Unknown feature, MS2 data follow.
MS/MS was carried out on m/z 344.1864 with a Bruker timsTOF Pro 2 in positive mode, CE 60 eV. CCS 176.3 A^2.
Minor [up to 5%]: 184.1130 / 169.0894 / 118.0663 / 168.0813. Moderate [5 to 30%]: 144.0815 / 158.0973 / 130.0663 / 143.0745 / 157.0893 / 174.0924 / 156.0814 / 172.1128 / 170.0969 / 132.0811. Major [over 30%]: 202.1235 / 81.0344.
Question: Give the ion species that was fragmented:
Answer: [M+H]+
Question: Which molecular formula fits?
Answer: C20H25NO4
Question: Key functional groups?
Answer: alcohol, aniline nitrogen, benzene ring, furan
Question: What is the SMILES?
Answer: c1ccc2c(c1)C1(CCOCC1)CN2CC(O)COCc1ccco1
